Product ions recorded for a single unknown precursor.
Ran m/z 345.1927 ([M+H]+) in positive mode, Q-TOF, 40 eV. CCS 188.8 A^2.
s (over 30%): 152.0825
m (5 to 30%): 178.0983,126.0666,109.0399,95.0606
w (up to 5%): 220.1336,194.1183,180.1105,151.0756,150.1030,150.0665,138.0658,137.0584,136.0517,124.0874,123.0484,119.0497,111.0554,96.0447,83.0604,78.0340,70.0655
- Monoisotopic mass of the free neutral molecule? 344.1848
- Formula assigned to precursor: C18H25N4O3+
- Assign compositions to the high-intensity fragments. 137.0584 C8H9O2+; 109.0399 C5H5N2O+; 95.0606 C5H7N2+
- What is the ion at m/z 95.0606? C5H7N2+
- what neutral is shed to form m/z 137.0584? C10H16N4O
- What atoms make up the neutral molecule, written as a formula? C18H24N4O3
- Total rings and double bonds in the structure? 9
- Groups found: methoxy, tertiary amine, aniline nitrogen, benzene ring, piperazine, pyrimidine
- Can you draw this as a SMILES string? COc1ccc(OCCN2CCN(c3nccc(OC)n3)CC2)cc1
- Identified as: 4-methoxy-2-{4-[2-(4-methoxyphenoxy)ethyl]piperazin-1-yl}pyrimidine
